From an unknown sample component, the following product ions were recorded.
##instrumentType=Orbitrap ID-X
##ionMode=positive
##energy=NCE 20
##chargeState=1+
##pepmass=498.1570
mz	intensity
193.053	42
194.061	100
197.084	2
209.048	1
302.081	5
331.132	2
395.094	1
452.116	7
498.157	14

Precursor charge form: [M+H]+. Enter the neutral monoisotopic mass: 497.1500. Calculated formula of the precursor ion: C21H29ClN5O5S+. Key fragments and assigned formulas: 452.116 C19H23ClN5O4S+, 302.081 C11H16N3O5S+, 193.053 C10H10ClN2+. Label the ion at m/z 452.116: C19H23ClN5O4S+. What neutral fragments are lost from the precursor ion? C2H6O (ethanol) to 452.116. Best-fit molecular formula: C21H28ClN5O5S. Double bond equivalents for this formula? 10. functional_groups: ester; amide; aniline nitrogen; sulfonamide; benzene ring; piperazine; pyrazole. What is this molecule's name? ETHYL 2-[(3-{[4-(2-CHLOROPHENYL)PIPERAZIN-1-YL]SULFONYL}-1-PROPYL-1H-PYRAZOL-4-YL)FORMAMIDO]ACETATE. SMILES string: CCCn1cc(C(=O)NCC(=O)OCC)c(S(=O)(=O)N2CCN(c3ccccc3Cl)CC2)n1.
